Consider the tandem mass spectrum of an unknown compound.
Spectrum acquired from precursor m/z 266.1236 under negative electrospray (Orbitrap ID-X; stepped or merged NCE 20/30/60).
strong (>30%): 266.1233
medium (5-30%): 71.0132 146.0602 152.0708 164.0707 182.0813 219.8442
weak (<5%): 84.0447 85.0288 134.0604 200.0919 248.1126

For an [M-H]- ion, the uncharged species has mass 266.1236 + 1.0073 = 267.1309 Da.
We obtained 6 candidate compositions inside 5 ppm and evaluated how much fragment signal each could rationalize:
C9H16F3N5O +0.7 ppm, 4%
C11H22FNO3S +1.6 ppm, 18%
C10H21NO7 -3.5 ppm, 23%
Note: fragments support C10H21NO7 best. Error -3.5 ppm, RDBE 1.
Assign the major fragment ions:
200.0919 C9H14NO4-, loss of CH6O3
182.0813 C9H12NO3-, loss of CH8O4
152.0708 C8H10NO2-, loss of C2H10O5
85.0288 C4H5O2-, loss of C6H15NO5
71.0132 C3H3O2-, loss of C7H17NO5
For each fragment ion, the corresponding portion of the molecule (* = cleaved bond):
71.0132 *CC(*)(O)CO
Annotated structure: voglibose (C10H21NO7), OCC(CO)NC1CC(O)(CO)C(O)C(O)C1O
To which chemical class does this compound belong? Organic oxygen compounds > Organooxygen compounds > Alcohols and polyols
